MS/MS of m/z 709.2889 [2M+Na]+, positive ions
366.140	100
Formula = C16H20F3N3O2
Instrument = Bruker timsTOF Pro 2
Collision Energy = 20/40/60 eV combined
Ccs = 245.3
